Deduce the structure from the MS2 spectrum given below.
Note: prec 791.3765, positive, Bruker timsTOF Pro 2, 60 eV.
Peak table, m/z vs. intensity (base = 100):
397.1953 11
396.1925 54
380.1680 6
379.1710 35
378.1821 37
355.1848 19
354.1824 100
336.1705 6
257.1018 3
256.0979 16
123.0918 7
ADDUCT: [2M+H]+
NEUTRAL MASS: 395.1845
PRECURSOR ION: C44H51N6O8+
FRAGMENTS: 396.1925 C22H26N3O4+, 378.1821 C22H24N3O3+, 354.1824 C20H24N3O3+
FORMULA: C22H25N3O4
RDBE: 12
GROUPS: amide; lactam; imide; benzene ring; pyrrolidine
SMILES: C(=O)(c1ccc2c(c1)C(=O)N(C1CCCCC1)C2=O)N1C2CCC1CC(=O)NC2
